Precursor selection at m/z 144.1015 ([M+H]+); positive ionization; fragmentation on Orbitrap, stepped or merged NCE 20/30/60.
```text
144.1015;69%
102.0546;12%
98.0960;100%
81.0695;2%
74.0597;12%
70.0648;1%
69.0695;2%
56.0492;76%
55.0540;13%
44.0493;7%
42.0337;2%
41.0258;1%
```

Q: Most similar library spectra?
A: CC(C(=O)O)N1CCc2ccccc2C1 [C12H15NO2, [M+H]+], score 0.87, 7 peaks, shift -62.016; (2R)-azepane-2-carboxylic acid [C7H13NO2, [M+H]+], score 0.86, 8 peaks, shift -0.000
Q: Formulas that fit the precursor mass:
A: C7H13NO2 (-2.8 ppm)
Q: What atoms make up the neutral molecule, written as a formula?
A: C7H13NO2
Q: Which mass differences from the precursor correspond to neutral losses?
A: CH2O2 (formic acid (or H2O + CO)) to 98.0960
Q: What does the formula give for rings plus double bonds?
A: 2
Q: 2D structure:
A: CC1CN(C(C)C(=O)O)C1
